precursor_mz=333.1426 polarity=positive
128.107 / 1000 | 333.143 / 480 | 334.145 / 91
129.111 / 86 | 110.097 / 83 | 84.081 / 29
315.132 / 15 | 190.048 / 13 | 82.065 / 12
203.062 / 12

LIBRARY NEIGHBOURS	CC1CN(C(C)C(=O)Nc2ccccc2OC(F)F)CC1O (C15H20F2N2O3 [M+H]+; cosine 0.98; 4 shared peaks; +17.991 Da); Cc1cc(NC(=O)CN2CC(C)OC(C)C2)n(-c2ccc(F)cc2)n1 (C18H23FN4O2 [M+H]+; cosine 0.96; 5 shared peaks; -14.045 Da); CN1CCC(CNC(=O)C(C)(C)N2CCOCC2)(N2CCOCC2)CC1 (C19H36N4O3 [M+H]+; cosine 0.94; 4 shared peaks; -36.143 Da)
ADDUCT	[M+H]+
FORMULA	C15H19F3N2O3
DIAGNOSTIC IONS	84.081 = tetrahydropyridinium (piperidine type)
GROUPS	amide, alcohol, tertiary amine, benzene ring, piperidine, trifluoromethyl
SMILES	CC(C(=O)Nc1ccc(OC(F)(F)F)cc1)N1CCC(O)CC1
INSTRUMENT	Bruker timsTOF Pro 2
COLLISION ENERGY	stepped 20/40/60 eV
CCS	180.2
